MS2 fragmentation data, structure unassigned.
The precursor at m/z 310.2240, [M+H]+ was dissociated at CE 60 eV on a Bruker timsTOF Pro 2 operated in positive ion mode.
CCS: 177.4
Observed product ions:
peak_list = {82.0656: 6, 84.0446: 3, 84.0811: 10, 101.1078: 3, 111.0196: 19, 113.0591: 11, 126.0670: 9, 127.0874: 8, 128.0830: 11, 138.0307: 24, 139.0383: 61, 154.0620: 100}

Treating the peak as [M+H]+ leaves a neutral of 310.2240 - 1.0073 = 309.2167 Da.
Mass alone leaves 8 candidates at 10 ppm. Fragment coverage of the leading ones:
C15H27N5O2 +0.8 ppm, 100%
C10H28ClN9 +3.6 ppm, 5%
C13H26F3N5 +8.7 ppm, 7%
C15H27N5O2 explains m/z 154.0620 as C6H8N3O2+, a fragment for which C13H26F3N5 has no subformula.
Preferred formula C15H27N5O2 -- +0.8 ppm, RDBE 5, strongest fragment support.
Observed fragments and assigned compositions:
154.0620 C6H8N3O2+, loss of C9H20N2
139.0383 C5H5N3O2+, loss of C10H23N2
138.0307 C5H4N3O2+, loss of C10H24N2
128.0830 C5H10N3O+, loss of C10H18N2O
127.0874 C6H11N2O+, loss of C9H17N3O
126.0670 C5H8N3O+, loss of C10H20N2O
84.0811 C5H10N+, loss of C10H18N4O2
Putative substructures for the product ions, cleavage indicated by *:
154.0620 *C(=O)Nc1cc(OC)n(C)n1
128.0830 *Nc1cc(OC)n(C)n1
127.0874 *C(=O)NCC1CCN(*)C1
126.0670 *Nc1cc(OC)n(C)n1
Annotation: COc1cc(NC(=O)NCC2CCN(C(C)(C)C)C2)nn1C, C15H27N5O2
